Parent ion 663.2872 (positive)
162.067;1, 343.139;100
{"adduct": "[2M+Na]+", "formula": "C15H20N4O4", "smiles": "CCC(C)C(=O)NCC(=O)OCCn1nc2ccccn2c1=O", "name": "2-{3-oxo-2H,3H-[1,2,4]triazolo[4,3-a]pyridin-2-yl}ethyl 2-(2-methylbutanamido)acetate", "instrument": "Bruker timsTOF Pro 2", "collision_energy": "40 eV", "ccs": "243.9"}
